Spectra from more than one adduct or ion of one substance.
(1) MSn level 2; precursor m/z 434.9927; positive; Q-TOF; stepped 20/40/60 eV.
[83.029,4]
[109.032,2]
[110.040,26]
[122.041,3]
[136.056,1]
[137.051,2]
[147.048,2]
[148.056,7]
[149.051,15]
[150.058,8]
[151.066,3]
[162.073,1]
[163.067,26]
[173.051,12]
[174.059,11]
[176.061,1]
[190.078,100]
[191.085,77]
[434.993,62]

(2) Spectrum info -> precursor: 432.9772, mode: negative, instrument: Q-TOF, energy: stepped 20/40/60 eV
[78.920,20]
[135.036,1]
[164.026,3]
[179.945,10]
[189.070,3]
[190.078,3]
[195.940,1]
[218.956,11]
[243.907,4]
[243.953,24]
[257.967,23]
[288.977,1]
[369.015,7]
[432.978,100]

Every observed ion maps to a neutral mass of 433.9854 from 434.9927 as [M+H]+, 433.9845 from 432.9772 as [M-H]-.
1. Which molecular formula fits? C17H12BrFN4O2S
2. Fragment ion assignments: from the [M-H]- precursor, 243.907 C7H3BrNO2S-; 179.945 C7H3BrN-; 78.920 Br-
3. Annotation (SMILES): c1c(C#N)cc(Br)cc1S(=O)(=O)Nc1cc(C)nn1-c1ccc(F)cc1
